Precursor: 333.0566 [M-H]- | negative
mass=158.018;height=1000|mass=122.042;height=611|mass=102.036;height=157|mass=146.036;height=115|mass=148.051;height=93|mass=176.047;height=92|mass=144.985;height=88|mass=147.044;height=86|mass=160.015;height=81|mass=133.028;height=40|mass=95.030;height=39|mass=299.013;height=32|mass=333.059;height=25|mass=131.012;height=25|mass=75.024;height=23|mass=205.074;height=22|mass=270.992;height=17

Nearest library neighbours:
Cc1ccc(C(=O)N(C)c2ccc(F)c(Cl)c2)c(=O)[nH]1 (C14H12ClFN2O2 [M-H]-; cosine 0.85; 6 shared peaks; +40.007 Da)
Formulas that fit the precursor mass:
C16H10N6OS (+0.6 ppm), C15H12ClFN4O2 (+1.8 ppm), C15H14N2O5S (+4.6 ppm), C10H14F4N2O4S (+8.5 ppm); 104 CHNOPSFCl formulas within 10 ppm
Proposed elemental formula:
C15H12ClFN4O2
Assign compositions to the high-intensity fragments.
176.047 C8H6N3O2-, 158.018 C7H6ClFN-, 148.051 C7H6N3O-, 146.036 C7H4N3O-, 122.042 C7H5FN-
What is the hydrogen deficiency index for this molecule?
11
SMILES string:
CN(C(=O)c1cnc2c(cnn2C)c1O)c1ccc(F)c(Cl)c1
Which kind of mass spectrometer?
Bruker timsTOF Pro 2
Which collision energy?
40 eV
CCS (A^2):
173.2
